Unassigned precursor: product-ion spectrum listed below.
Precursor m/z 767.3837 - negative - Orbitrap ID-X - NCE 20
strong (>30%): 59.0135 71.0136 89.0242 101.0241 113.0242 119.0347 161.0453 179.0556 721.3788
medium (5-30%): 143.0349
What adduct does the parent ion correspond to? [M+HCOO]-. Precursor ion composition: C39H59O15-. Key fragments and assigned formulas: 721.3788 C38H57O13-, 161.0453 C6H9O5-, 119.0347 C4H7O4-, 101.0241 C4H5O3-, 89.0242 C3H5O3-. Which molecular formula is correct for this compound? C38H58O13. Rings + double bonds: 10. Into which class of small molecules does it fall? Triterpenoids. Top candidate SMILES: CC(=O)OC1C(O)CC2(C)C(CCC3(C)C2CC=C2C4C5(CCC(COC6OC(CO)C(O)C(O)C6O)(OC5=O)C4(C)O)C(O)CC23C)C1(C)C.
